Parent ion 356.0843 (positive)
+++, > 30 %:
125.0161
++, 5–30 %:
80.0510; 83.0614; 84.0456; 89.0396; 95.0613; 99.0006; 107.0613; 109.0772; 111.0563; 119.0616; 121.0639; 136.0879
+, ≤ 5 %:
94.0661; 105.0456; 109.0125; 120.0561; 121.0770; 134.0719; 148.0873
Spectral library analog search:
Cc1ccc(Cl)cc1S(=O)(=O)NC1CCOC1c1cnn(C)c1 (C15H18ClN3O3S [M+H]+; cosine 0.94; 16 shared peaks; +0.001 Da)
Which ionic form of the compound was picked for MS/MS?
[M+H]+
Candidate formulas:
C15H18ClN3O3S (+3.6 ppm), C10H16ClF2N7OS (-6.6 ppm), C7H17Cl2F2N7O3 (+9.1 ppm), C7H17ClF3N7O2S (-9.8 ppm); 116 CHNOPSFCl formulas within 10 ppm
Molecular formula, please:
C15H18ClN3O3S
For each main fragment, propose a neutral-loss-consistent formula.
111.0563 C5H7N2O+, 109.0772 C6H9N2+, 107.0613 C6H7N2+, 95.0613 C5H7N2+, 89.0396 C7H5+, 84.0456 C4H6NO+, 83.0614 C4H7N2+, 80.0510 C5H6N+
Functional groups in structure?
sulfonamide, benzene ring, pyrazole, aryl chloride
Tentative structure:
Cc1c(Cl)cccc1S(=O)(=O)NC1CCOC1c1cnn(C)c1
Which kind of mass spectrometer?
Bruker timsTOF Pro 2
Which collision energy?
60 eV
CCS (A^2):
182.8
